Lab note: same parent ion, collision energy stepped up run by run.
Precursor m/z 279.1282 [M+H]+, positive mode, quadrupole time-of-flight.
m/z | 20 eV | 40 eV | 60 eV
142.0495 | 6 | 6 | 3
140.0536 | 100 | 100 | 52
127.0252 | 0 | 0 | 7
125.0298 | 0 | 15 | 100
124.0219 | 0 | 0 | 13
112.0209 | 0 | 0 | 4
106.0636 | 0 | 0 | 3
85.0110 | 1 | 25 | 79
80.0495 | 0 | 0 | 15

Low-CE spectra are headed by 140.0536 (C7H10NS+); high-CE spectra are headed by 125.0298 (C6H7NS+).
Fragments: 140.0536 C7H10NS+; 125.0298 C6H7NS+; 124.0219 C6H6NS+
Formula: C13H18N4OS
Smiles: CCc1nc(C(C)NCc2nc(C3CC3)no2)cs1
